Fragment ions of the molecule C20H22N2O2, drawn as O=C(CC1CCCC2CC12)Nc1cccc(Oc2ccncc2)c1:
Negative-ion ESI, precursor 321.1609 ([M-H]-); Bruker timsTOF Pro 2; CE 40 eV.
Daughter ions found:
>30%	94.0299 [C5H4NO-], 185.0720 [C11H9N2O-], 321.1617 [C20H21N2O2-]
5-30%	144.0456 [C9H6NO-], 225.0667 [C13H9N2O2-]
<5%	134.0246 [C7H4NO2-], 148.0406 [C8H6NO2-], 211.0508 [C12H7N2O2-], 244.1344 [C15H18NO2-]
